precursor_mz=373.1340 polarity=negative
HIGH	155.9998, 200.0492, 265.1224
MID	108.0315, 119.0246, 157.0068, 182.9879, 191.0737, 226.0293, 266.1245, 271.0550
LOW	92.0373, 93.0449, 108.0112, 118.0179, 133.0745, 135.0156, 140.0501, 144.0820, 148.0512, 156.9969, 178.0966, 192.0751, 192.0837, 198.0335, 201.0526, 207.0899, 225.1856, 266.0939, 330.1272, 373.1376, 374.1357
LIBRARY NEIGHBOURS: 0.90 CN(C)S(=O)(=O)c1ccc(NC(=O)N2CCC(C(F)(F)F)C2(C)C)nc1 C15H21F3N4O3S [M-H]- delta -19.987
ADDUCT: [M-H]-
NEUTRAL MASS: 374.1413
CANDIDATE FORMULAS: C18H22N4O3S (0.0 ppm), C17H27ClN2O3S (-4.9 ppm), C12H24F2N4O5S (-6.1 ppm), C16H21F3N4OS (+6.6 ppm), C20H26Cl2F2 (+8.9 ppm); 103 CHNOPSFCl formulas within 10 ppm
FORMULA: C18H22N4O3S
FRAGMENTS: 200.0492 C7H10N3O2S-; 155.9998 C5H4N2O2S-; 119.0246 C6H3N2O-
GROUPS: sulfonamide, urea, benzene ring, pyridine
NAME: 3-(2,3-dihydro-1H-inden-1-yl)-1-[5-(dimethylsulfamoyl)pyridin-2-yl]-3-methylurea
SMILES: N(C)(C)S(=O)(=O)c1ccc(NC(=O)N(C)C2CCc3ccccc32)nc1
INSTRUMENT: Bruker timsTOF Pro 2
COLLISION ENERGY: 40 eV
CCS: 196.7
